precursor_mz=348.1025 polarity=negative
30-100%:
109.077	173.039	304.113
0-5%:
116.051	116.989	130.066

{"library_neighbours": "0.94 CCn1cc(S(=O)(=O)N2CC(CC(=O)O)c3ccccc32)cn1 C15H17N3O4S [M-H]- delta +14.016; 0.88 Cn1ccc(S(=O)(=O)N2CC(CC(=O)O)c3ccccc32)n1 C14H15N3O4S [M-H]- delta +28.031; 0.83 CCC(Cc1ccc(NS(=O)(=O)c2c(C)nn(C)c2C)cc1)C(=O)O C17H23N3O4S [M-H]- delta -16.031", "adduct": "[M-H]-", "formula": "C16H19N3O4S", "precursor_ion": "C16H18N3O4S-", "smiles": "CCc1nn(C)cc1S(=O)(=O)N1CC(CC(=O)O)c2ccccc21", "instrument": "Bruker timsTOF Pro 2", "collision_energy": "40 eV", "ccs": "175.0"}
